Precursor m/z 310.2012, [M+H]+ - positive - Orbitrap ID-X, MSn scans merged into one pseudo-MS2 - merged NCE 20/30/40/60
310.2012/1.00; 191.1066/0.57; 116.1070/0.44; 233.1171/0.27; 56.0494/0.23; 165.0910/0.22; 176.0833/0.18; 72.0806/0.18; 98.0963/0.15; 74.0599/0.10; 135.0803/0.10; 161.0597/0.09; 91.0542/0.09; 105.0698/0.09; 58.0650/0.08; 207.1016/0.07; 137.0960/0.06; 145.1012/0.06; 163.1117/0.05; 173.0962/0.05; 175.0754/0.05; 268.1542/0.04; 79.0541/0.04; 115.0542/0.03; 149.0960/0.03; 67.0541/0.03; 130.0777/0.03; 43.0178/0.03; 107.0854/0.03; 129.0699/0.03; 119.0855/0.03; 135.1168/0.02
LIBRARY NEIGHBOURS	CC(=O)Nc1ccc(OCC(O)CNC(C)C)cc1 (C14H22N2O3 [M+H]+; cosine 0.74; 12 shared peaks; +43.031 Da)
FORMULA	C17H27NO4
FRAGMENTS	233.1171 C14H17O3+, 191.1066 C12H15O2+, 116.1070 C6H14NO+
RDBE	5
CLASS	Benzenoids > Phenol esters
GROUPS	ester, alcohol, secondary amine, benzene ring
SMILES	CC(C)NCC(O)COc1cc(C)c(OC(C)=O)c(C)c1C
NAME	Metipranolol
